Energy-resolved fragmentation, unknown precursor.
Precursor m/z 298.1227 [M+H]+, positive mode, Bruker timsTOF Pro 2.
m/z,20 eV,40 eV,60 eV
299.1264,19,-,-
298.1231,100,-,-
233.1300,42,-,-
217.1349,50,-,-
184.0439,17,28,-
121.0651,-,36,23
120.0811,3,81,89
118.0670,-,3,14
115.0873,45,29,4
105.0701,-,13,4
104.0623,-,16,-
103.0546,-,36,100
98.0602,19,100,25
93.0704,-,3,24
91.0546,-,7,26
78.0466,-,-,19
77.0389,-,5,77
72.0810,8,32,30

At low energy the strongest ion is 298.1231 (C13H20N3O3S+), but at high energy 103.0546 (C8H7+) outgrows it.
Can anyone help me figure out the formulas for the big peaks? 217.1349 C13H17N2O+; 184.0439 C8H10NO2S+; 120.0811 C8H10N+; 115.0873 C5H11N2O+; 105.0701 C8H9+; 104.0623 C8H8+; 103.0546 C8H7+; 98.0602 C5H8NO+. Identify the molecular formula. C13H19N3O3S. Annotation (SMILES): c1cc(C(C)NC(=O)N2CCCC2)ccc1S(N)(=O)=O.
